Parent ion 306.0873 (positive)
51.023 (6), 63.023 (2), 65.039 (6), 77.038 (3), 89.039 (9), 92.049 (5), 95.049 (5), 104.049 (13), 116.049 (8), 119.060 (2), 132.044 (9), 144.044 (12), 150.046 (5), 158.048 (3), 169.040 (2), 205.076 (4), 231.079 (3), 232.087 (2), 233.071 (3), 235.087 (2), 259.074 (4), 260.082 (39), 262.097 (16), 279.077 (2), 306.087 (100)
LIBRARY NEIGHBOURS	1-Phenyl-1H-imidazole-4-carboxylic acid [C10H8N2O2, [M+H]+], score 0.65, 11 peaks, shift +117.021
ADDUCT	[M+H]+
CANDIDATE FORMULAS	C17H11N3O3 (-0.1 ppm), C8H13FN7O3P (-0.4 ppm), C10H21Cl2NO5 (+1.1 ppm), C10H16F4NO3P (-1.2 ppm), C7H17F2N5O2S2 (+2.8 ppm); 27 CHNOPSFCl formulas within 5 ppm
FORMULA	C17H11N3O3
PRECURSOR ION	C17H12N3O3+
DIAGNOSTIC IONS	77.038 = phenyl
CLASS	Benzenoids > Benzene and substituted derivatives > Benzoic acids and derivatives
SMILES	O=C(O)c1cccc(Nc2ncnc3c2oc2ccccc23)c1
NAME	3-([1]benzofuro[3,2-d]pyrimidin-4-ylamino)benzoic acid
INSTRUMENT	Orbitrap ID-X, MSn scans merged into one pseudo-MS2
COLLISION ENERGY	stepped or merged NCE 20/40/60
